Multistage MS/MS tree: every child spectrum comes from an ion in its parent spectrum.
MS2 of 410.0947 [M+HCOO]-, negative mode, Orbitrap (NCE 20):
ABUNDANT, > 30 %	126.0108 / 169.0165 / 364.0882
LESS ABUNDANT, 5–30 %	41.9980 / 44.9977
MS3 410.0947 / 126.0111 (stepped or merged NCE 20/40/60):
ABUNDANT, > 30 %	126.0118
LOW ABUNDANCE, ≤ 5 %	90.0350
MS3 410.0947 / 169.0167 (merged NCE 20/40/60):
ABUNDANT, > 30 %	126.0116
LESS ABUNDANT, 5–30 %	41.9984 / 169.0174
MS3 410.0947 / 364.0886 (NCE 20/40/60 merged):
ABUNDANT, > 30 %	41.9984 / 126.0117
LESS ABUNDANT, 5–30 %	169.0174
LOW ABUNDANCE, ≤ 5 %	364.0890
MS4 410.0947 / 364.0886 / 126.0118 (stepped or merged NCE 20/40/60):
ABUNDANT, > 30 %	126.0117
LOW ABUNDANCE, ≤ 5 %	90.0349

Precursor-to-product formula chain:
C18H21ClN3O4S-, minus C12H16N2O4S gives C6H5ClN-
C18H21ClN3O4S-, minus C11H15NO3S gives C7H6ClN2O-
C18H21ClN3O4S-, minus CH2O2 gives C17H19ClN3O2S-, minus C11H14N2O2S gives C6H5ClN-
Formula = C17H20ClN3O2S
Smiles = O=C(NCC(c1cccs1)N1CCOCC1)Nc1cccc(Cl)c1
